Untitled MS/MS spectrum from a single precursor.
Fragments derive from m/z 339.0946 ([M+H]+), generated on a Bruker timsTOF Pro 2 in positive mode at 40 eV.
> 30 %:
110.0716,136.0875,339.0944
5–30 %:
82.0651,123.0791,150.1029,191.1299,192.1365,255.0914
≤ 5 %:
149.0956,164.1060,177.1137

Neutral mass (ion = [M+H]+): 339.0946 - 1.0073 = 338.0873 Da.
Neutral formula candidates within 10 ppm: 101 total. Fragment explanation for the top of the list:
C10H15FN4O8 -0.2 ppm, 100%
C14H18N4O2S2 +0.6 ppm, 100%
C13H18Cl2F2N4 -1.0 ppm, 100%
C11H19N2O8P -1.7 ppm, 100%
C11H19FN4O3S2 -2.8 ppm, 100%
In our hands C14H18N4O2S2 and C10H15FN4O8 covered the product ions equally; we went with C14H18N4O2S2 (+0.6 ppm, RDBE 8).
Key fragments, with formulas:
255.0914 C10H15N4O2S+, loss of C4H4S
191.1299 C10H15N4+, loss of C4H4O2S2
177.1137 C9H13N4+, loss of C5H6O2S2
150.1029 C8H12N3+, loss of C6H7NO2S2
136.0875 C7H10N3+, loss of C7H9NO2S2
110.0716 C5H8N3+, loss of C9H11NO2S2
82.0651 C5H8N+, loss of C9H11N3O2S2
Portions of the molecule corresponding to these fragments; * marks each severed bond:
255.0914 *S(=O)(=O)N1CCC(c2nnc3n2CCC3)CC1
191.1299 *N1CCC(c2nnc3n2CCC3)CC1
110.0716 *c1nnc2n1CCC2
82.0651 *C1CCN(*)CC1
Everything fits 4-{5H,6H,7H-pyrrolo[2,1-c][1,2,4]triazol-3-yl}-1-(thiophene-2-sulfonyl)piperidine, C14H18N4O2S2, SMILES O=S(=O)(c1cccs1)N1CCC(c2nnc3n2CCC3)CC1.
